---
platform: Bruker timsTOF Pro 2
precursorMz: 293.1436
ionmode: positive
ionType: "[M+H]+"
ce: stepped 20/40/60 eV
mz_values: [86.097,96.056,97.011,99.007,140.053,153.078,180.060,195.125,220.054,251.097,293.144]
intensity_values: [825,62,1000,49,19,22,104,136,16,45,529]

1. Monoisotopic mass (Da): 292.1358
2. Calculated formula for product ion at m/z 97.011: C5H5S+
3. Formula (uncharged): C14H20N4OS
4. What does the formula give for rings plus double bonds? 7
5. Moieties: amide; tertiary amine; thiophene; pyrazole
6. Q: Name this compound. 2-[methyl(propan-2-yl)amino]-N-{1-[(thiophen-3-yl)methyl]-1H-pyrazol-5-yl}acetamide
7. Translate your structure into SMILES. CC(C)N(C)CC(=O)Nc1ccnn1Cc1ccsc1
